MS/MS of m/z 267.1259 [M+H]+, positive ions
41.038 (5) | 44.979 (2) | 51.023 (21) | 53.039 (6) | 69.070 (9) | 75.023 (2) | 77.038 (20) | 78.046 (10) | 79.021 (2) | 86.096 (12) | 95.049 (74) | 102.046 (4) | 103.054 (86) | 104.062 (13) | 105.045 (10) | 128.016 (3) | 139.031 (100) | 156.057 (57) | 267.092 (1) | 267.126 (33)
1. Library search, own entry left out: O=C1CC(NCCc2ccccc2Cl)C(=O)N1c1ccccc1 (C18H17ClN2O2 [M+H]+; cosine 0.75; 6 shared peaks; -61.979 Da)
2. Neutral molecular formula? C14H19ClN2O
3. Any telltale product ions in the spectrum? 77.038 = phenyl
4. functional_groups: urea, benzene ring, aryl chloride
5. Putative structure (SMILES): O=C(NCCc1cccc(Cl)c1)NCC1CCC1
6. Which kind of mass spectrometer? Orbitrap ID-X, MSn scans merged into one pseudo-MS2
7. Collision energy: stepped or merged NCE 20/30/40/60
